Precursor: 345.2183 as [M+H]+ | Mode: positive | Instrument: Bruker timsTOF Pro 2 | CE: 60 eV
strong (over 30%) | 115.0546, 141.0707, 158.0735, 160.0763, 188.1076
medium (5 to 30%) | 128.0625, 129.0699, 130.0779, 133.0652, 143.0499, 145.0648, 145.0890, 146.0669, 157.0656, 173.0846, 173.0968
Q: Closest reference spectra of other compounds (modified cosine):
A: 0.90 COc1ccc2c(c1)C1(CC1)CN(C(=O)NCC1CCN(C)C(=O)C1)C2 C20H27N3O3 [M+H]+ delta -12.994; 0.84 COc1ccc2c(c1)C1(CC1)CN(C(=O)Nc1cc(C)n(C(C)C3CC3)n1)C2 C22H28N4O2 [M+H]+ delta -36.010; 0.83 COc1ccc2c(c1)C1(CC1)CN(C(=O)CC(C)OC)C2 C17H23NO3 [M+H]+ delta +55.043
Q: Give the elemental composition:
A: C20H28N2O3
Q: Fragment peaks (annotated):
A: 160.0763 C10H10NO+, 158.0735 C11H10O+, 115.0546 C9H7+
Q: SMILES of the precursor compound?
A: CCC1CC(NC(=O)N2Cc3ccc(OC)cc3C3(CC3)C2)CCO1
